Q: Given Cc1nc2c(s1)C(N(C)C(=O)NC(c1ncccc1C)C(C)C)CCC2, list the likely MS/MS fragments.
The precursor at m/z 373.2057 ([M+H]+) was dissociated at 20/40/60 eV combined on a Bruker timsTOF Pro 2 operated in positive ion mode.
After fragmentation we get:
67.054 | 2 [C5H7+]; 77.039 | 6 [C6H5+]; 94.066 | 3 [C6H8N+]; 106.066 | 4 [C7H8N+]; 107.073 | 5 [C7H9N+]; 111.027 | 30 [C6H7S+]; 118.066 | 4; 133.089 | 2 [C9H11N+]; 148.113 | 50 [C10H14N+]; 152.054 | 100 [C8H10NS+]; 154.050 | 6; 165.139 | 21 [C10H17N2+]; 183.095 | 3 [C9H15N2S+]; 191.119 | 33 [C11H15N2O+]; 222.161 | 26 [C12H20N3O+]; 373.206 | 3 [C20H29N4OS+]
